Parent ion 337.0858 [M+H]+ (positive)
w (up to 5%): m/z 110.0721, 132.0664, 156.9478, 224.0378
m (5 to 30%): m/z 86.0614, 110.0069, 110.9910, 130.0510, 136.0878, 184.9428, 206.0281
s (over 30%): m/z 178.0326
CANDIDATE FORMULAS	C23H12O3 (-0.4 ppm), C15H16N2O5S (+1.6 ppm), C9H19Cl2FN4O4 (+5.3 ppm), C8H16F3N4O5P (-7.5 ppm), C8H8F4N10O (-10.0 ppm); 102 CHNOPSFCl formulas within 10 ppm
FORMULA	C15H16N2O5S
FRAGMENTS	206.0281 C10H8NO2S+; 178.0326 C9H8NOS+; 132.0664 C5H10NO3+; 130.0510 C5H8NO3+; 86.0614 C4H8NO+
SMILES	Cc1oc(-c2cccs2)nc1CC(=O)N1CCOC(C(=O)O)C1
INSTRUMENT	Bruker timsTOF Pro 2
COLLISION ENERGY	40 eV
CCS	174.8
